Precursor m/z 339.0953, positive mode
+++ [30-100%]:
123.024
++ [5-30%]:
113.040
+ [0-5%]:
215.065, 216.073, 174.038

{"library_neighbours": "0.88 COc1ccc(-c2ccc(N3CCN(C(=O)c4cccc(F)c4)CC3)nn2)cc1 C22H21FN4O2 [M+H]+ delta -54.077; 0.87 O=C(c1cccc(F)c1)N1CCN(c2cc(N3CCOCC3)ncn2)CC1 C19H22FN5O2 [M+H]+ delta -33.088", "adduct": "[M+H]+", "formula": "C19H15FN2OS", "fragments": "123.024 C7H4FO+", "smiles": "Cc1nc(-c2ccc3c(c2)CCN3C(=O)c2ccc(F)cc2)cs1", "name": "1-(4-FLUOROBENZOYL)-5-(2-METHYL-1,3-THIAZOL-4-YL)-2,3-DIHYDRO-1H-INDOLE", "instrument": "Orbitrap ID-X", "collision_energy": "NCE 60%"}
